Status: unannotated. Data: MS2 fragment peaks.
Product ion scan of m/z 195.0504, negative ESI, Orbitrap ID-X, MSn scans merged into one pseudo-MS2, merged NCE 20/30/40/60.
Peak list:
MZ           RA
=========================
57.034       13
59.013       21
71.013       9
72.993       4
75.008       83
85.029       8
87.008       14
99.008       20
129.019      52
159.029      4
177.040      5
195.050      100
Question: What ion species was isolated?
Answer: [M-H]-
Question: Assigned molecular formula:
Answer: C6H12O7
Question: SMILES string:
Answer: O=C(O)C(O)C(O)C(O)C(O)CO
Question: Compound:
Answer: gluconic acid
Question: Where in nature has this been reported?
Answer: Escherichia coli, Arabidopsis thaliana, Vicia faba, among others
